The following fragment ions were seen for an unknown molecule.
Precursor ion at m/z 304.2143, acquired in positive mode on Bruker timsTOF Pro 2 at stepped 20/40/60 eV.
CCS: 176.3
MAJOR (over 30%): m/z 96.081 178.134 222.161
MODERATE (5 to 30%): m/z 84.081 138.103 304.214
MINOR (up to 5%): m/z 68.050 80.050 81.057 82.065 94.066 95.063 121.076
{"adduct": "[M+H]+", "precursor_ion": "C16H26N5O+", "formula": "C16H25N5O", "rdbe": "7", "smiles": "Cc1cnn(CC2CCCN2Cc2noc(CC(C)C)n2)c1", "name": "3-({2-[(4-methyl-1H-pyrazol-1-yl)methyl]pyrrolidin-1-yl}methyl)-5-(2-methylpropyl)-1,2,4-oxadiazole"}
